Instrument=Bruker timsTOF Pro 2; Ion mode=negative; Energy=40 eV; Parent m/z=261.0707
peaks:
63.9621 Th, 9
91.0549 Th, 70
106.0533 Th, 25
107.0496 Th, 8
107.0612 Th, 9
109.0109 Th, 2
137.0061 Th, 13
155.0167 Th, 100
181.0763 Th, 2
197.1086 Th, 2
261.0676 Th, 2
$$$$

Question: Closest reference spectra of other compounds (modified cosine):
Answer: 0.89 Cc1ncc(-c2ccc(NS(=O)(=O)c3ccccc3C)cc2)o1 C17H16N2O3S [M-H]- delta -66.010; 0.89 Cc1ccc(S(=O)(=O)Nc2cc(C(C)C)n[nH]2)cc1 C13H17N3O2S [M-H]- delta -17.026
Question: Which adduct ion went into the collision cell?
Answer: [M-H]-
Question: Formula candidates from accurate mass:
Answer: C13H14N2O2S (+1.4 ppm), C10H15FN2O3S (-2.9 ppm), C8H15ClN6S (+4.7 ppm), C15H15ClO2 (+7.3 ppm), C5H10F4N6O2 (-8.2 ppm); 32 CHNOPSFCl formulas within 10 ppm
Question: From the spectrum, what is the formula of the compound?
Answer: C13H14N2O2S
Question: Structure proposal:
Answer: Cc1ccncc1NS(=O)(=O)c1ccccc1C
Question: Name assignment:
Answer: 2-methyl-N-(4-methylpyridin-3-yl)benzene-1-sulfonamide
